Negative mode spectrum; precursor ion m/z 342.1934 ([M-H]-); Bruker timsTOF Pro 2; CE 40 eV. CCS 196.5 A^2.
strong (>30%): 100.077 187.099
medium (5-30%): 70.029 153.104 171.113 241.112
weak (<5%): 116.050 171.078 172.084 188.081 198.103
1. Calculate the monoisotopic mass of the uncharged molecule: 343.2008
2. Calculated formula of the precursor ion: C18H24N5O2-
3. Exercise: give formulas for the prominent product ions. 187.099 C10H11N4-; 171.113 C8H15N2O2-; 100.077 C5H10NO-
4. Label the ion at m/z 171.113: C8H15N2O2-
5. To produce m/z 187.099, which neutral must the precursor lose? C8H13NO2
6. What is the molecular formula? C18H25N5O2
7. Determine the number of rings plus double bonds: 9
8. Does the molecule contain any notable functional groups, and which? amide; benzene ring
9. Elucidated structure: Cc1nc(C(NC(=O)CCNC(=O)C(C)(C)C)c2ccccc2)n[nH]1
